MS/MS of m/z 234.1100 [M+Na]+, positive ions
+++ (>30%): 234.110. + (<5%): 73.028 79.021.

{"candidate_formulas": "C11H17NO3 (-0.3 ppm), C9H19F2NS (+0.7 ppm), C6H18ClN5O (+3.7 ppm), C5H18N5O2P (+4.6 ppm)", "formula": "C11H17NO3", "groups": "carboxylic acid, lactam", "smiles": "O=C(O)C1CCCCC1N1CCCC1=O", "instrument": "Orbitrap ID-X", "collision_energy": "30% (normalized)"}
